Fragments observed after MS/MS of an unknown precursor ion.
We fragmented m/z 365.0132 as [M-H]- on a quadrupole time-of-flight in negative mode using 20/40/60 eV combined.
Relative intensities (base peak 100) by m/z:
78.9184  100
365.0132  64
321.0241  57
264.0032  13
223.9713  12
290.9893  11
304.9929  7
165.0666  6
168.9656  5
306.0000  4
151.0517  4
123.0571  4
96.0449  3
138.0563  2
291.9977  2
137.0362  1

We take [M-H]-, so the intact neutral weighs 365.0132 + 1.0073 = 366.0205 Da.
Allowing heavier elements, C15H15BrN2O4 fits at -2.8 ppm (RDBE 9).
Taking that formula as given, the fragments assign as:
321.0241 C14H14BrN2O2-, loss of carbon dioxide (CO2)
306.0000 C13H11BrN2O2-, loss of C2H3O2
304.9929 C13H10BrN2O2-, loss of acetic acid (C2H4O2)
290.9893 C13H10BrNO2-, loss of C2H4NO2
223.9713 C9H7BrNO-, loss of C6H7NO3
168.9656 C7H6Br-, loss of C8H8N2O4
165.0666 C8H9N2O2-, loss of C7H5BrO2
151.0517 C7H7N2O2-, loss of C8H7BrO2
78.9184 Br-, loss of C15H14N2O4; bromide
Annotation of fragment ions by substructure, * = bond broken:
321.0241 *CN(Cc1cccc(Br)c1)C(=O)c1c(C)noc1C
306.0000 *N(Cc1cccc(Br)c1)C(=O)c1c(C)noc1C
304.9929 *N(Cc1cccc(Br)c1)C(=O)c1c(C)noc1C
168.9656 *Cc1cccc(Br)c1
This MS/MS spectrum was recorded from Cc1noc(C)c1C(=O)N(CC(=O)O)Cc1cccc(Br)c1, which has the formula C15H15BrN2O4.
